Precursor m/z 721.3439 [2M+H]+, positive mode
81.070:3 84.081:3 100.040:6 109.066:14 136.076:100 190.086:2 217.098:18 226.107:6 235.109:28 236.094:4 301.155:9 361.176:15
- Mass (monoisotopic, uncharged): 360.1685
- What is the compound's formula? C19H24N2O5
- Annotate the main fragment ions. 235.109 C12H15N2O3+, 217.098 C12H13N2O2+, 136.076 C8H10NO+
- Structure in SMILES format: COc1ccc(N2CC(C(=O)NC3(CC(=O)O)CCCC3)CC2=O)cc1
- MS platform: Bruker timsTOF Pro 2
- Which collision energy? 60 eV
- Collision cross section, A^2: 270.0
